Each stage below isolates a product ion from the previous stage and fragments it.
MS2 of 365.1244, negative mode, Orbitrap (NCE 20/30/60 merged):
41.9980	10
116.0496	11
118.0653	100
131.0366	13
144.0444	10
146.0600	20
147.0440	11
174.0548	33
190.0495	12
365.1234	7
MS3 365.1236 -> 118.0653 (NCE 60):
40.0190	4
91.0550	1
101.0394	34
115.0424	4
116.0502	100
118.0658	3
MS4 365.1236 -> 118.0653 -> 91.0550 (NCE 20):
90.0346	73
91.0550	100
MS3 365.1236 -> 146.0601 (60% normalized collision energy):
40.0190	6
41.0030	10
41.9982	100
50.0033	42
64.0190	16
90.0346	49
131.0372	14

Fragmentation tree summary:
C19H17N4O4- -(C11H9N3O4)-> C8H8N- -(CHN)-> C7H7-
Question: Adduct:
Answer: [M-H]-
Question: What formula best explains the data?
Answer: C19H18N4O4
Question: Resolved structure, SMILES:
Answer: CC(C(=O)NC(Cc1ccccc1)C(=O)O)n1nnc2ccccc2c1=O
